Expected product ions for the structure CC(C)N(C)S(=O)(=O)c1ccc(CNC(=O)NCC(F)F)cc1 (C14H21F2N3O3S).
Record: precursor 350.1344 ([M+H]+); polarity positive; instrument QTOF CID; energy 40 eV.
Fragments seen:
77.0388 : 7, 79.0545 : 16, 82.0466 : 3, 89.0386 : 20, 94.0656 : 9, 95.0501 : 4, 106.0657 : 52, 107.0495 : 6, 120.0814 : 100, 122.0607 : 31, 213.0839 : 23, 229.0790 : 16
